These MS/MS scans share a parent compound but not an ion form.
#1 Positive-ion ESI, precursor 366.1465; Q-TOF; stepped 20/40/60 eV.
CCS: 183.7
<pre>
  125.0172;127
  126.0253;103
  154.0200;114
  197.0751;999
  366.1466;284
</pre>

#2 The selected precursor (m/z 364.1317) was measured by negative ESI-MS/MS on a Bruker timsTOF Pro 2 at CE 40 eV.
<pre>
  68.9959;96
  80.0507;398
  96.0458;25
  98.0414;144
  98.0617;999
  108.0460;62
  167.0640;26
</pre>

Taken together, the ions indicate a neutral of 365.1392 from 366.1465 as [M+H]+; 365.1390 from 364.1317 as [M-H]-.
{"formula": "C15H22F3N3O2S", "fragments": "from the [M-H]- precursor, 108.0460 C6H6NO-; 98.0617 C5H8NO-; 80.0507 C5H6N-; 68.9959 CF3-", "smiles": "Cc1nc(CC(C)C)c(NC(=O)N2CCOC(C(F)(F)F)C2C)s1", "name": "3-methyl-N-[2-methyl-4-(2-methylpropyl)-1,3-thiazol-5-yl]-2-(trifluoromethyl)morpholine-4-carboxamide"}
